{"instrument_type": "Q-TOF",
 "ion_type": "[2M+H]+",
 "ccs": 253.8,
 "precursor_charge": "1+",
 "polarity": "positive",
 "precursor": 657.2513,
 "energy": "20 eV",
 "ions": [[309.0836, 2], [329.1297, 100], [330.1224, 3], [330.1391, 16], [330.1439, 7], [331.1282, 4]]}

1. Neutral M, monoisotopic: 328.1223
2. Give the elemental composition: C18H17FN2O3
3. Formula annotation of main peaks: 329.1297 C18H18FN2O3+
4. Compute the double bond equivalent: 11
